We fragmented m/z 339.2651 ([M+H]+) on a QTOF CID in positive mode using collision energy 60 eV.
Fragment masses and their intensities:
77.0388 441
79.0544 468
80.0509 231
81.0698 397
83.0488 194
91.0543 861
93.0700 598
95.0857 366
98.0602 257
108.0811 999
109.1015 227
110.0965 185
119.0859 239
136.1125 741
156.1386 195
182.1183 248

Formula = C19H34N2O3
Smiles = CC(C)C1OCCCC1CNC(=O)N1CCCC1C1CCOCC1
